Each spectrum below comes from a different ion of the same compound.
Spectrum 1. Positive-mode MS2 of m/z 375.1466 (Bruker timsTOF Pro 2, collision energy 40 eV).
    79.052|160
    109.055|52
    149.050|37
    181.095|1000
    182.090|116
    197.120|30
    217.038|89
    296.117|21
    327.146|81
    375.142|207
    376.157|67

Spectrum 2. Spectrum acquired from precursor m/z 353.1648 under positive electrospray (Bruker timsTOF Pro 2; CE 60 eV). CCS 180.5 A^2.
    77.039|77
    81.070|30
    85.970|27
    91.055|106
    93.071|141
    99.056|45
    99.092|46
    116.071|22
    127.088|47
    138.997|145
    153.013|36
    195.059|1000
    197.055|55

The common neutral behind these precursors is 352.1574 from 375.1466 as [M+Na]+; 352.1575 from 353.1648 as [M+H]+.
Q: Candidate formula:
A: C16H24N4O3S
Q: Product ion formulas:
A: from the [M+Na]+ precursor, 182.090 C6H13N3NaO2+, 181.095 C7H14N2NaO2+
Q: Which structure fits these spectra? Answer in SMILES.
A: COC(=O)N1CCCN(C(=O)Nc2nc3c(s2)CCCCC3)CC1
